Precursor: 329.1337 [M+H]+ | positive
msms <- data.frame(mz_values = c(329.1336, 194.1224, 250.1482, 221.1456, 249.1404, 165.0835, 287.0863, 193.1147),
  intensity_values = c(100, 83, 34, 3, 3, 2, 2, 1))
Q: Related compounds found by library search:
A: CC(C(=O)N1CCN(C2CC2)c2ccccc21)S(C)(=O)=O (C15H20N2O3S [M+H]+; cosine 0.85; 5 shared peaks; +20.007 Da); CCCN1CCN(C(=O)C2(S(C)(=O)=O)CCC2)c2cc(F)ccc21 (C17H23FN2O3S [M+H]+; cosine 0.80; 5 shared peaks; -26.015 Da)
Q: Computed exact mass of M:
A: 328.1257
Q: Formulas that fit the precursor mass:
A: C15H19ClF2N4 (-0.6 ppm), C15H21FN2O3S (+2.2 ppm), C16H14F2N6 (+4.9 ppm), C10H19F3N6OS (-8.8 ppm); 58 CHNOPSFCl formulas within 10 ppm
Q: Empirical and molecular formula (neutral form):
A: C15H21FN2O3S
Q: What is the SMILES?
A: CCCN1CCN(C(=O)C(C)S(C)(=O)=O)c2cc(F)ccc21
Q: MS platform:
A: Bruker timsTOF Pro 2
Q: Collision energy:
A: 20 eV
Q: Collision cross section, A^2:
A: 169.0
